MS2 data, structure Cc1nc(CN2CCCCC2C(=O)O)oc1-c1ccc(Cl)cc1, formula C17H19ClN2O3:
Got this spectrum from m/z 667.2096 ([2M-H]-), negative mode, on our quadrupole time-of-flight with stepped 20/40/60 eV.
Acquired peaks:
333.101 | 100.0 C17H18ClN2O3- / 192.022 | 10.7 C10H7ClNO- / 206.039 | 3.1 C11H9ClNO-
